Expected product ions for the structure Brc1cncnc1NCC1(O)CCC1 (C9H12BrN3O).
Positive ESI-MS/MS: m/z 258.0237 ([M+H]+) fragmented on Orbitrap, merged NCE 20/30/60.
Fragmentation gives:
65.0383 <8> C5H5+, 67.0540 <25> C5H7+, 68.0366 <5>, 95.0475 <13> C4H5N3+, 107.0602 <7>, 132.0554 <4> C7H6N3+, 133.0633 <6> C7H7N3+, 133.0758 <12>, 134.0837 <5>, 146.9549 <16>, 158.9550 <4> C4H4BrN2+, 160.0869 <39> C9H10N3+, 161.0947 <5> C9H11N3+, 171.9629 <8>, 173.9661 <69> C4H5BrN3+, 185.9658 <4> C5H5BrN3+, 213.0023 <8>, 222.9867 <5> C9H8BrN2+, 240.0131 <84> C9H11BrN3+, 258.0236 <100> C9H13BrN3O+
